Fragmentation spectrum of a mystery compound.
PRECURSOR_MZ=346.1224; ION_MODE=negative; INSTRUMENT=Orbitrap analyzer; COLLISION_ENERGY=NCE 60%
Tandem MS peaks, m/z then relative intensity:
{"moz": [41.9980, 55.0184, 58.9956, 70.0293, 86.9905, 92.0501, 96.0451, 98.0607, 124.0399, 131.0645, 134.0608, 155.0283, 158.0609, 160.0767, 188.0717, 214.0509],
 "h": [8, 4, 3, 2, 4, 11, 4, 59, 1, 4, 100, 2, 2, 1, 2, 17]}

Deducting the [M-H]- adduct from the precursor gives 346.1224 + 1.0073 = 347.1297 Da.
formula_candidates=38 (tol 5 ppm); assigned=C17H21N3O3S; error=-2.0 ppm; rdbe=9
Explaining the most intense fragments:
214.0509 C12H8NO3-, loss of C5H12N2S
134.0608 C8H8NO-, loss of C9H12N2O2S
98.0607 C5H8NO-, loss of C12H12N2O2S
92.0501 C6H6N-, loss of C11H14N2O3S
41.9980 CNO-, loss of C16H20N2O2S; cyanate
Fragmentation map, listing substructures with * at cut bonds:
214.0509 *C(=O)C(*)CC(=O)Nc1ccc(C(C)=O)cc1
134.0608 *Nc1ccc(C(C)=O)cc1
92.0501 *Nc1ccc(*)cc1
Identified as CCN=C1SC(CC(=O)Nc2ccc(C(C)=O)cc2)C(=O)N1CC (molecular formula C17H21N3O3S).
